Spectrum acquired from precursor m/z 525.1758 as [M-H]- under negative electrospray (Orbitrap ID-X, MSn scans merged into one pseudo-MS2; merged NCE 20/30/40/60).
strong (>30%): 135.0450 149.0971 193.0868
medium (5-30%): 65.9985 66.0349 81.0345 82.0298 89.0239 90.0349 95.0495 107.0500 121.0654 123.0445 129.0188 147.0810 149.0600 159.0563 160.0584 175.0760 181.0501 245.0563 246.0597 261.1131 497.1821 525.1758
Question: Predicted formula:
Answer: C28H30O10
Question: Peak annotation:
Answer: 497.1821 C27H29O9-, 149.0971 C10H13O-, 135.0450 C8H7O2-
Question: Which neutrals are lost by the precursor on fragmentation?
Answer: CO (carbon monoxide) to 497.1821
Question: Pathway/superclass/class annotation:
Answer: Terpenoids > Steroids > Ergostane steroids
Question: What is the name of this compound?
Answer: Physalin F
Question: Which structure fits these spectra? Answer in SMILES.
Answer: CC12CC3OC(=O)C1COC14OC5(C2C1=O)C(O)(CCC1C4CC2OC24CC=CC(=O)C14C)C(=O)OC35C
Question: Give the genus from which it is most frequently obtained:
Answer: Physalis
